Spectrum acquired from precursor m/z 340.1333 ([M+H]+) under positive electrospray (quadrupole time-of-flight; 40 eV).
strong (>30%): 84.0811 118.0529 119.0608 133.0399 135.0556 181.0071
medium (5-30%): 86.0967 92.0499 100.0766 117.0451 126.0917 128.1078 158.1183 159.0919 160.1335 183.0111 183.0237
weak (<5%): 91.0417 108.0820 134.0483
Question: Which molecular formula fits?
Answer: C15H21N3O4S
Question: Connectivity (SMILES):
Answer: COCC1CN(S(=O)(=O)c2c[nH]c3ncccc23)CC(C)(C)O1
